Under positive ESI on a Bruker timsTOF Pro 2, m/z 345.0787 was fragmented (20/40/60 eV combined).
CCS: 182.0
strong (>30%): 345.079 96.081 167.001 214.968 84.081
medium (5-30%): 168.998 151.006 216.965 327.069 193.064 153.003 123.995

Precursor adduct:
[M+H]+
Neutral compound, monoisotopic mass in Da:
344.0710
Ion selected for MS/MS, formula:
C13H18ClN4O3S+
Product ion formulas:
327.069 C13H16ClN4O2S+, 214.968 C7H4ClN2O2S+, 193.064 C6H13N2O3S+, 151.006 C7H4ClN2+, 96.081 C6H10N+, 84.081 C5H10N+
Label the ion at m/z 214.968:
C7H4ClN2O2S+
Parent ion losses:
H2O (water) to 327.069
Formula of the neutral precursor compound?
C13H17ClN4O3S
Count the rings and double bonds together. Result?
7
Functional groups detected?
alcohol, tertiary amine, sulfonamide, pyridine, pyrrolidine, aryl chloride
Best-matching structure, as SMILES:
CN1CCC(O)(CNS(=O)(=O)c2c[nH]c3ncc(Cl)cc23)C1
What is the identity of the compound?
5-chloro-N-[(3-hydroxy-1-methylpyrrolidin-3-yl)methyl]-1H-pyrrolo[2,3-b]pyridine-3-sulfonamide
